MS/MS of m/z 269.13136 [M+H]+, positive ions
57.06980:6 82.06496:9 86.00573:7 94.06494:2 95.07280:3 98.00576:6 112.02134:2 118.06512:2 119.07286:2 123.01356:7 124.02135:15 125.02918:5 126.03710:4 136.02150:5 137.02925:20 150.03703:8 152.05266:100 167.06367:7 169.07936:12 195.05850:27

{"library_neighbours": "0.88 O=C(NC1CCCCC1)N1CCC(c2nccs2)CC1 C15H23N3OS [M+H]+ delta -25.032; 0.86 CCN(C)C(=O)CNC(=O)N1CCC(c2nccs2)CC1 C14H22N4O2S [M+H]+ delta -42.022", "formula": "C13H20N2O2S", "fragments": "195.05850 C9H11N2OS+; 152.05266 C8H10NS+; 137.02925 C7H7NS+", "smiles": "CC(C)(C)OC(=O)N1CCC(c2nccs2)CC1", "instrument": "Orbitrap ID-X", "collision_energy": "NCE 60"}
